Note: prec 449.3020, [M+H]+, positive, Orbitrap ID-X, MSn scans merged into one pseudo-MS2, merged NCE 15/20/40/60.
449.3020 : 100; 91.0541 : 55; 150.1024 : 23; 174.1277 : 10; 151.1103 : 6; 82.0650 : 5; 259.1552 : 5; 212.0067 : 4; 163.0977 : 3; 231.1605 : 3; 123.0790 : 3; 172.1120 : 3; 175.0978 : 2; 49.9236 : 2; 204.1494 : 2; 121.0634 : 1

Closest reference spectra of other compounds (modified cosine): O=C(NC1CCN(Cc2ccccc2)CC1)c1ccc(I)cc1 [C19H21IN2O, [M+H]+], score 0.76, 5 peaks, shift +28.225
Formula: C26H36N6O
Calc. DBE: 12
Does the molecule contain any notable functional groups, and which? amide, tertiary amine, benzene ring, piperidine, pyrrolidine, pyrimidine
Q: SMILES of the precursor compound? O=C(NC1CCN(Cc2ccccc2)CC1)C1CCN(c2cncnc2N2CCCC2)CC1
Compound: N-(1-BENZYLPIPERIDIN-4-YL)-1-[4-(PYRROLIDIN-1-YL)PYRIMIDIN-5-YL]PIPERIDINE-4-CARBOXAMIDE
